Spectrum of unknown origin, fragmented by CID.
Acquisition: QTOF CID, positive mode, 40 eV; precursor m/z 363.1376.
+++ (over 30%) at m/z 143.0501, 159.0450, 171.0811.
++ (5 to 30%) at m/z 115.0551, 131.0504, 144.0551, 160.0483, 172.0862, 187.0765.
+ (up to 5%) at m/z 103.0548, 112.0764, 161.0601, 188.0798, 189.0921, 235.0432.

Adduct [M+H]+ -> M = 363.1376 - 1.0073 = 362.1303 Da
Formula: C18H22N2O4S, +0.8 ppm, RDBE 9 (one of 103 candidates at 10 ppm).
Taking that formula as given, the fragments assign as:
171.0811 C12H11O+, loss of C6H12N2O3S
143.0501 C10H7O+, loss of C8H16N2O3S
115.0551 C9H7+, loss of C9H16N2O4S
Match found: C18H22N2O4S / CCOc1ccc(S(=O)(=O)NC2CCN(C)C(=O)C2)c2ccccc12
